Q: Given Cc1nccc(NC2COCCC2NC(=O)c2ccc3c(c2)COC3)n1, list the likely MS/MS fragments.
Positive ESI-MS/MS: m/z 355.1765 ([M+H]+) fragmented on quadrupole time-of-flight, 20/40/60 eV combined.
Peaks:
strong (>30%): 355.1777 [C19H23N4O3+]
medium (5-30%): 147.0445 [C9H7O2+] 192.1136 [C10H14N3O+] 119.0496 [C8H7O+] 110.0717 [C5H8N3+] 91.0547 [C7H7+] 337.1662 [C19H21N4O2+] 122.0718 [C6H8N3+] 164.0821 [C8H10N3O+] 136.0875 [C7H10N3+]
weak (<5%): 162.1030 [C9H12N3+] 83.0497 [C5H7O+] 95.0607 [C5H7N2+] 174.1030 [C10H12N3+] 109.0767
CCS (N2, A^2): 195.4
